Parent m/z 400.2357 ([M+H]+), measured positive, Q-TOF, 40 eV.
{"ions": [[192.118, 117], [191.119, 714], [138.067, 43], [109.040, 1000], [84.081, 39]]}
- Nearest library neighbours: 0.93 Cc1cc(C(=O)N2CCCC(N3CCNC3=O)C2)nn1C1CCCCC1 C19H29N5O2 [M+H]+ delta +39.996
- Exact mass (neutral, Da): 399.2270
- Formulas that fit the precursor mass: C20H34ClN3O3 (-1.1 ppm), C19H26FN9 (-2.7 ppm), C21H29F4N3 (-3.3 ppm), C21H29N5O3 (+3.5 ppm), C13H33N7O5S (+5.1 ppm); 53 CHNOPSFCl formulas within 10 ppm
- From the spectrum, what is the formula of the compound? C21H29N5O3
- Any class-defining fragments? 84.081 = tetrahydropyridinium (piperidine type)
- Contained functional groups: carboxylic acid; amide; piperidine; pyrazole
- What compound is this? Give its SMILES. C1CC(n2ncc(C(=O)O)c2C)CCN1C(=O)c1cc(C)n(C2CCCCC2)n1
- What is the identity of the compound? 1-[1-(1-cyclohexyl-5-methyl-1H-pyrazole-3-carbonyl)piperidin-4-yl]-5-methyl-1H-pyrazole-4-carboxylic acid
